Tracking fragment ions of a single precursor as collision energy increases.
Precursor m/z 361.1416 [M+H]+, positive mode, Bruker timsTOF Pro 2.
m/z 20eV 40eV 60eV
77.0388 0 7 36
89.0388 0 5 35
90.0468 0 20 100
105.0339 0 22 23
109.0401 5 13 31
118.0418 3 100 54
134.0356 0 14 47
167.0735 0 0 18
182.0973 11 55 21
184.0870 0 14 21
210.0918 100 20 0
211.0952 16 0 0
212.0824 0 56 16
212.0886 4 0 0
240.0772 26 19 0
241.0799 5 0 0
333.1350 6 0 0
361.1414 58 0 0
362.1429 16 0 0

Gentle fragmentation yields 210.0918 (C14H12NO+) as the main ion, while stronger fragmentation makes 90.0468 (C7H6+) the main ion.
Question: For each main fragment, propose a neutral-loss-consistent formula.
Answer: 210.0918 C14H12NO+, 182.0973 C13H12N+, 167.0735 C12H9N+, 105.0339 C7H5O+, 90.0468 C7H6+, 89.0388 C7H5+, 77.0388 C6H5+
Question: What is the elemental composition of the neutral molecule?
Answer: C19H16N6O2
Question: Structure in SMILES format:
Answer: Cn1ncc2c(=O)n(Cc3ccc(C(=O)Nc4ccccc4)cc3)nnc21
